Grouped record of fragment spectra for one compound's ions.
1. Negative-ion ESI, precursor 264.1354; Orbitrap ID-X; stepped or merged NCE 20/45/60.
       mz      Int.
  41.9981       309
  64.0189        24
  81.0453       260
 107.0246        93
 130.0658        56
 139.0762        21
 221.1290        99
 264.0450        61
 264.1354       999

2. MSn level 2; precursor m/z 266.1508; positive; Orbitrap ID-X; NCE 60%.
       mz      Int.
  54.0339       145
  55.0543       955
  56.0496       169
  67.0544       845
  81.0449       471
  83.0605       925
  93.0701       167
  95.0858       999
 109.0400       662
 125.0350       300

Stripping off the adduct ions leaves 265.1427 from 264.1354 as [M-H]-; 265.1435 from 266.1508 as [M+H]+.
Formula: C13H19N3O3
Fragments: from the [M-H]- precursor, 221.1290 C12H17N2O2-; 107.0246 C5H3N2O-; 81.0453 C4H5N2-; 41.9981 CNO-
Smiles: C1C(CC)OCCC1C(=O)Nc1c[nH]c(C(N)=O)c1
